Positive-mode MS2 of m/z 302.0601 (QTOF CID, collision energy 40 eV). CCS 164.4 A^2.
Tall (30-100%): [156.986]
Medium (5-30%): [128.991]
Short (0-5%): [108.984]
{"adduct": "[M+H]+", "neutral_mass": "301.0517", "formula": "C13H13ClFNO4", "precursor_ion": "C13H14ClFNO4+", "groups": "carboxylic acid, amide, alcohol, benzene ring, piperidine, aryl fluoride, aryl chloride", "smiles": "O=C(c1ccc(Cl)cc1F)N1CCC(O)(C(=O)O)CC1", "name": "1-(4-chloro-2-fluorobenzoyl)-4-hydroxypiperidine-4-carboxylic acid"}
